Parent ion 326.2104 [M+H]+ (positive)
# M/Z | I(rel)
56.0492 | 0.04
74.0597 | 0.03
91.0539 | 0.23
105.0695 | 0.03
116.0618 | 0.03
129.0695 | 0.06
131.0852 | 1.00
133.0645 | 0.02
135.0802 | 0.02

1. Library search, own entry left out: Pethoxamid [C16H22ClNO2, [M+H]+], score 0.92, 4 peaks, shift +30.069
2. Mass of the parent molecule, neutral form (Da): 325.2042
3. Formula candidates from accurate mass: C16H28ClN5 (-0.6 ppm), C14H24FN7O (+1.5 ppm), C14H32FN3S2 (+2.9 ppm), C21H27NO2 (-3.2 ppm), C15H32ClNO4 (+3.5 ppm); 12 CHNOPSFCl formulas within 5 ppm
4. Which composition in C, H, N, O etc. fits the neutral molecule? C21H27NO2
5. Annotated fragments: 131.0852 C10H11+, 129.0695 C10H9+, 91.0539 C7H7+
6. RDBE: 9
7. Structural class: Benzenoids / Tetralins
8. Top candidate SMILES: CCc1ccccc1OCC(O)CNC1CCCc2ccccc21
9. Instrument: Orbitrap ID-X
10. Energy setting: 60% (normalized)
